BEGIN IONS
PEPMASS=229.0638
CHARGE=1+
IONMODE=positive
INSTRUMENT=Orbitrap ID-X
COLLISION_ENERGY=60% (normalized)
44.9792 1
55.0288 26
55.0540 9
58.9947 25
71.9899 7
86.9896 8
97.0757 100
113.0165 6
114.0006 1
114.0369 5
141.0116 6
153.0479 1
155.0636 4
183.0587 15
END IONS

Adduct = [M+H]+
Formula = C9H12N2O3S
Smiles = O=C(O)CC1SC(N2CCCC2)=NC1=O
